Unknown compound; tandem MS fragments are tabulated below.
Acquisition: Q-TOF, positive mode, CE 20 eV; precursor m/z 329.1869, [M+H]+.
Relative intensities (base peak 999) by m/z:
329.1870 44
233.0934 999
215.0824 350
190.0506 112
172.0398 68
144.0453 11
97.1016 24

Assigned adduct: [M+H]+. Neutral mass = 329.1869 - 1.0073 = 328.1796 Da.
Of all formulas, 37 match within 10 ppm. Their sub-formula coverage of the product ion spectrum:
C14H27F3N2OS 0.0 ppm, 99%
C12H30ClN4O2P +0.4 ppm, 100%
C12H24N8OS +0.7 ppm, 99%
C19H24N2O3 +2.8 ppm, 100%
C14H25ClN6O +5.4 ppm, 99%
Rather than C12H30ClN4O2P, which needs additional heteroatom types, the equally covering C19H24N2O3 is selected (+2.8 ppm, RDBE 9).
Annotated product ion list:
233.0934 C12H13N2O3+, loss of C7H12
215.0824 C12H11N2O2+, loss of C7H14O
172.0398 C10H6NO2+, loss of C9H19NO
Fragment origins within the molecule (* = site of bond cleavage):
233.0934 *OCCNC(=O)c1cc2ccccc2c(=O)[nH]1
215.0824 *CCNC(=O)c1cc2ccccc2c(=O)[nH]1
172.0398 *C(=O)c1cc2ccccc2c(=O)[nH]1
Final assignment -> N-{2-[(2-methylcyclohexyl)oxy]ethyl}-1-oxo-1,2-dihydroisoquinoline-3-carboxamide, C19H24N2O3, CC1CCCCC1OCCNC(=O)c1cc2ccccc2c(=O)[nH]1
